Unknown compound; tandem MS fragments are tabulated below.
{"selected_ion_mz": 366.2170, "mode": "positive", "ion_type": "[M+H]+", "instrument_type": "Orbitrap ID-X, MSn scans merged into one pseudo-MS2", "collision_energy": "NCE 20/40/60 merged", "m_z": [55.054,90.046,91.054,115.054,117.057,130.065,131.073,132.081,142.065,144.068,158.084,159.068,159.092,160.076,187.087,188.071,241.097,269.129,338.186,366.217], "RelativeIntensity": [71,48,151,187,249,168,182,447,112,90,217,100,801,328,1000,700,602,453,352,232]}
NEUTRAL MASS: 365.2103
PRECURSOR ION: C22H28N3O2+
FRAGMENTS: 241.097 C14H13N2O2+; 187.087 C11H11N2O+; 159.092 C10H11N2+
FORMULA: C22H27N3O2
RDBE: 11
GROUPS: amide, benzene ring, pyridine
SMILES: Cc1ccc2c(C(=O)N3CCCCCC3)cc(NC(=O)C3CCC3)cc2n1
NAME: N-[5-(AZEPANE-1-CARBONYL)-2-METHYLQUINOLIN-7-YL]CYCLOBUTANECARBOXAMIDE
